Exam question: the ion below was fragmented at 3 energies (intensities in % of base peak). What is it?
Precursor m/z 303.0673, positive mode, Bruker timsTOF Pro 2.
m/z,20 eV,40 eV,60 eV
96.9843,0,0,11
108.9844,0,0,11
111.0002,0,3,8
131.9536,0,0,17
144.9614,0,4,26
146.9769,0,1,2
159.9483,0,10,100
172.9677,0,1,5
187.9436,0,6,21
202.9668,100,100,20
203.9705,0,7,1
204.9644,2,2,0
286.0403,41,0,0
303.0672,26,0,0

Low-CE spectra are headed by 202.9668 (C8H5Cl2O2+); high-CE spectra are headed by 159.9483 (C6H2Cl2O+).
Which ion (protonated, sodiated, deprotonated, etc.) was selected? [M+H]+
Assigned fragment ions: 286.0403 C13H14Cl2NO2+, 202.9668 C8H5Cl2O2+, 187.9436 C7H2Cl2O2+, 159.9483 C6H2Cl2O+, 144.9614 C6H3Cl2+, 131.9536 C5H2Cl2+, 108.9844 C6H2Cl+
Which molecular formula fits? C13H16Cl2N2O2
Which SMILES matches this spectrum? COc1cc(Cl)c(Cl)cc1C(=O)N1CCCC(N)C1
